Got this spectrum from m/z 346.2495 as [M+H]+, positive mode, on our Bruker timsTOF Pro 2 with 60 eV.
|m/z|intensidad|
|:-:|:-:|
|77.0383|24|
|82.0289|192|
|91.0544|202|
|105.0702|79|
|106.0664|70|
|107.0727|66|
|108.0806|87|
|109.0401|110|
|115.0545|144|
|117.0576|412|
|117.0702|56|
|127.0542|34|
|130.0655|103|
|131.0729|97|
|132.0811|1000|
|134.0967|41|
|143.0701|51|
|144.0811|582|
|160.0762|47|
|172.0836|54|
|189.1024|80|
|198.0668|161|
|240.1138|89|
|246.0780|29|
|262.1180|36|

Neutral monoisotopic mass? 345.2416
Candidate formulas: C13H31N9S (-0.3 ppm), C17H32FN3O3 (-1.6 ppm), C20H31N3O2 (+1.7 ppm), C19H36ClNO2 (-3.6 ppm), C13H28FN9O (+6.2 ppm); 15 CHNOPSFCl formulas within 10 ppm
MolecularFormula: C20H31N3O2
Mass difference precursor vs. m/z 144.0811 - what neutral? C10H22N2O2
What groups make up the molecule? lactam, alcohol, tertiary amine, aniline nitrogen, benzene ring, piperidine
Structure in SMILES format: CC(C)N1CCC(Nc2ccccc2CN2CCC(CO)CC2)C1=O
So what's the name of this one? 3-[(2-{[4-(hydroxymethyl)piperidin-1-yl]methyl}phenyl)amino]-1-(propan-2-yl)pyrrolidin-2-one
